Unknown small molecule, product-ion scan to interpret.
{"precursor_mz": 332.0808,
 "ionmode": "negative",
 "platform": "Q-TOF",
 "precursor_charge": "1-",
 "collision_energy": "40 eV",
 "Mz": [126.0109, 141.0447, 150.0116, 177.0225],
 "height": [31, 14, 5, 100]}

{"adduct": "[M-H]-", "formula": "C16H16ClN3O3", "smiles": "CC1(C(=O)O)CCN(C(=O)c2ccn(-c3cccc(Cl)c3)n2)C1"}
